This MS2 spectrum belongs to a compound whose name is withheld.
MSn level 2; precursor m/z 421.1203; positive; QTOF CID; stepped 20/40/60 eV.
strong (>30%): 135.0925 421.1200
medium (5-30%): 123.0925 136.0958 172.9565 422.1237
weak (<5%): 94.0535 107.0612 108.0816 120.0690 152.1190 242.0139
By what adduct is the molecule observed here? [M+H]+
Elemental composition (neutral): C20H22Cl2N4O2
Best-matching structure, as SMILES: O=C(NCc1cnc2n1CCCC2)C1CCCN1C(=O)c1ccc(Cl)c(Cl)c1
